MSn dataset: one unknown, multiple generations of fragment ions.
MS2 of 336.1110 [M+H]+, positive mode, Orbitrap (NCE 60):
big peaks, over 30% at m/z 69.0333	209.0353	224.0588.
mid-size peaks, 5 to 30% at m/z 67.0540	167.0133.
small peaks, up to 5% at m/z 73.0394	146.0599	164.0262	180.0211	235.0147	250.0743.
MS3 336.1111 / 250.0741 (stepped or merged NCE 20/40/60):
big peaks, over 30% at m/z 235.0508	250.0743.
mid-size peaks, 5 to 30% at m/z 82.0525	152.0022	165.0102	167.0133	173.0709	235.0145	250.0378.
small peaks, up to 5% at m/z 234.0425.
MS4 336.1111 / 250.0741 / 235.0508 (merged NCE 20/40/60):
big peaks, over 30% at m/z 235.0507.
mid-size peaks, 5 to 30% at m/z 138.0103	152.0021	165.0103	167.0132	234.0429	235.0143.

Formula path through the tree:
C16H19ClN3O3+, minus C4H6O2 gives C12H13ClN3O+, minus CH3 gives C11H10ClN3O+
1. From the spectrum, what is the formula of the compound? C16H18ClN3O3
2. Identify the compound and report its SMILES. COc1ccc(Cl)cc1-c1cc(NC(=O)CC2CCOC2)n[nH]1
